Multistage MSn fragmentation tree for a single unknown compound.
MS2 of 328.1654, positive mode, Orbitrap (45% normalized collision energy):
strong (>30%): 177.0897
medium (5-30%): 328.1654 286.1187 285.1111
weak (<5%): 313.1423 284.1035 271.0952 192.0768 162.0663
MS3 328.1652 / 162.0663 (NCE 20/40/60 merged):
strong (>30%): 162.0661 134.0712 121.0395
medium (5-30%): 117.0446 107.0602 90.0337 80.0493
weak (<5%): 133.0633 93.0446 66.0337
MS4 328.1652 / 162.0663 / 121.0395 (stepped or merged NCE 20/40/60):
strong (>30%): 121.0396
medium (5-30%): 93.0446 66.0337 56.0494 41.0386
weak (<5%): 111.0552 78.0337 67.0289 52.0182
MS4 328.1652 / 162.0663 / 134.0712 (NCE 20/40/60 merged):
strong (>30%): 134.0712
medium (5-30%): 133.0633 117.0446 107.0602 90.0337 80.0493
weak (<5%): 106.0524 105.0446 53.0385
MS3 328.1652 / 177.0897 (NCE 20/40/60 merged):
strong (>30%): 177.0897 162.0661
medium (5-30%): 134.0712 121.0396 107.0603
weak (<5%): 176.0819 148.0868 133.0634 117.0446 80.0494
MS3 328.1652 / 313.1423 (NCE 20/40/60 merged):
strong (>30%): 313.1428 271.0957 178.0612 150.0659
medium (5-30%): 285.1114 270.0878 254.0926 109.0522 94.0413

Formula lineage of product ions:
C18H22N3O3+, minus C10H14O2 gives C8H8N3O+, minus C2H3N gives C6H5N2O+
C18H22N3O3+, minus C10H14O2 gives C8H8N3O+, minus CO gives C7H8N3+
C18H22N3O3+, minus C9H11O2 gives C9H11N3O+
C18H22N3O3+, minus CH3 gives C17H19N3O3+
Q: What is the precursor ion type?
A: [M+H]+
Q: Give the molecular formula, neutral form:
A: C18H21N3O3
Q: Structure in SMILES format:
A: c1(OCCC)cccc(Oc2cc3c(cc2N)n(C)c(=O)n3C)c1
